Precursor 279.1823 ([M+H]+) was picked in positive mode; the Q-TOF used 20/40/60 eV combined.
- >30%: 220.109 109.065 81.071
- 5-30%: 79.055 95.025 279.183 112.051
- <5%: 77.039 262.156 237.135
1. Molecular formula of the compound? C14H22N4O2
2. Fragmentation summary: 220.109 C11H14N3O2+, 112.051 C4H6N3O+, 109.065 C7H9O+, 95.025 C4H3N2O+, 81.071 C6H9+, 79.055 C6H7+, 77.039 C6H5+
3. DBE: 6
4. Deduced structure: CC(C)n1nccc1C(=O)NC1CCCCC1C(N)=O
